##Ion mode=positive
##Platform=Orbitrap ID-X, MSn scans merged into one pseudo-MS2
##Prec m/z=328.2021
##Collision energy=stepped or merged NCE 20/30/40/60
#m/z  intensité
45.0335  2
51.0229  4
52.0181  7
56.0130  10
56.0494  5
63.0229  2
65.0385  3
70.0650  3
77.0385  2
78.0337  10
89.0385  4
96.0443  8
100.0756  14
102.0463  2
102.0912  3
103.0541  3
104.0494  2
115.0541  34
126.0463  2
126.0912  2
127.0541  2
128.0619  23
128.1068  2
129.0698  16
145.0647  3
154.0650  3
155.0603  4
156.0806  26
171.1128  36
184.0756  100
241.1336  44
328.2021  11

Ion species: [M+H]+
Deduce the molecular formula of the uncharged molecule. C19H25N3O2
Can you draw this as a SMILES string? Cn1cc(-c2ccccc2)cc1C(=O)NCCCN1CCOCC1
Name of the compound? 1-METHYL-N-[3-(MORPHOLIN-4-YL)PROPYL]-4-PHENYL-1H-PYRROLE-2-CARBOXAMIDE
